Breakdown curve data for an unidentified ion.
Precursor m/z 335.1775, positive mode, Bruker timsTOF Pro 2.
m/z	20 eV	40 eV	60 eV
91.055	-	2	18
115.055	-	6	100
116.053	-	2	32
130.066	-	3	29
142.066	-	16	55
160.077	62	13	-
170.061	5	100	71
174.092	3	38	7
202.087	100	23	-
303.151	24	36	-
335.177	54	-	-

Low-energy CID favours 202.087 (C12H12NO2+), whereas high-energy CID favours 115.055 (C9H7+).
ADDUCT	[M+H]+
FRAGMENTS	303.151 C17H20FN2O2+, 202.087 C12H12NO2+, 174.092 C11H12NO+, 160.077 C7H11FNO2+, 142.066 C7H9FNO+, 130.066 C9H8N+, 116.053 C5H7FNO+, 115.055 C9H7+
FORMULA	C18H23FN2O3
SMILES	COCCn1c(C(=O)N2CCCOC(CF)C2)cc2ccccc21
